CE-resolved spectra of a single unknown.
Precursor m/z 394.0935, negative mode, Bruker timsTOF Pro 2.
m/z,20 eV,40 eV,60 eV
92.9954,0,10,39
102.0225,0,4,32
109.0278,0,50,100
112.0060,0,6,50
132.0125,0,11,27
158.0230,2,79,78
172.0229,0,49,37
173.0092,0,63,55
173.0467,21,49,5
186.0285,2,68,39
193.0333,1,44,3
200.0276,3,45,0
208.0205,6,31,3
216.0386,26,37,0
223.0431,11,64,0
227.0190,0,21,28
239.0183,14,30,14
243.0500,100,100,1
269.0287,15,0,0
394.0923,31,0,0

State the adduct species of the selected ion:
[M-H]-
For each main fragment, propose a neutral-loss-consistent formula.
269.0287 C10H4F3N4O2-, 243.0500 C9H6F3N4O-, 239.0183 C9H2F3N4O-, 227.0190 C8H2F3N4O-, 193.0333 C8H3F2N4-, 173.0467 C8H5N4O-
Which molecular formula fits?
C17H13F4N5O2
Elucidated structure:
c1cc(-n2ncc(C(=O)Nc3cccc(F)c3C)c2C(F)(F)F)nnc1OC
